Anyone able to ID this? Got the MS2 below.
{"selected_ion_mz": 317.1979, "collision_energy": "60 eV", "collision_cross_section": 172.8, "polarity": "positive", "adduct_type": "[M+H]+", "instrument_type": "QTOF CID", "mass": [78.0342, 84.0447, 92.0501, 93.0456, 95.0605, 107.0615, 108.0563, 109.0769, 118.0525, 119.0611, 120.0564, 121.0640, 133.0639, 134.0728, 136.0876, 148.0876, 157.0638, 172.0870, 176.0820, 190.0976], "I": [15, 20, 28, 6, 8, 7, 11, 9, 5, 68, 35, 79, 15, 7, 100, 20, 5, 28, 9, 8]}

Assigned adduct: [M+H]+. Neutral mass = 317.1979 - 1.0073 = 316.1906 Da.
Considering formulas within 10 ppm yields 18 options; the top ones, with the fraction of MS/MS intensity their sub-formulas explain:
C17H24N4O2 +2.2 ppm, 100%
C10H21FN10O +7.1 ppm, 91%
C15H23F3N4 +9.9 ppm, 89%
best_formula=C17H24N4O2 ppm_error=+2.2 rdbe=8
Main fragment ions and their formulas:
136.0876 C7H10N3+, loss of C10H15NO2
121.0640 C8H9O+, loss of C9H16N4O
120.0564 C6H6N3+, loss of C11H19NO2
119.0611 C7H7N2+, loss of C10H18N2O2
92.0501 C6H6N+, loss of C11H19N3O2
The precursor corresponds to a C17H24N4O2 species with structure CCC(CC)N1CC(C(=O)Nc2nccnc2C2CC2)CC1=O.
